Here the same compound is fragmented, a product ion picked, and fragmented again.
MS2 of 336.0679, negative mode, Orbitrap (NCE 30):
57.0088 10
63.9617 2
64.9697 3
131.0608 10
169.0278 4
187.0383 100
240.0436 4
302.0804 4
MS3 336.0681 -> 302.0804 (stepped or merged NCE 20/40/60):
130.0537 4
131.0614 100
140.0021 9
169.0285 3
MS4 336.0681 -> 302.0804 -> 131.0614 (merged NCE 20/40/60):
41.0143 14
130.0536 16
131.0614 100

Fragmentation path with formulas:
C14H15ClN5OS- -(H2S)-> C14H13ClN5O-
Ion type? [M-H]-. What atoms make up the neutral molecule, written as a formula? C14H16ClN5OS. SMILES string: Cc1ccc(NC(=S)NNC(=O)c2c(Cl)c(C)nn2C)cc1. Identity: 2-[(4-chloro-1,3-dimethyl-1H-pyrazol-5-yl)carbonyl]-N-(4-methylphenyl)hydrazinecarbothioamide.
